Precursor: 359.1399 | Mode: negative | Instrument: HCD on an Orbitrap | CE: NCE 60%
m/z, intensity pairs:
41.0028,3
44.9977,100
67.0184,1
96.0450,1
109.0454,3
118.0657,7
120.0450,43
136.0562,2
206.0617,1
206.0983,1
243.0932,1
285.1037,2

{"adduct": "[M+HCOO]-", "formula": "C18H19FN2O2", "smiles": "C1(C(=O)NCc2ccc(C)c(F)c2)CCOC1c1ccncc1"}
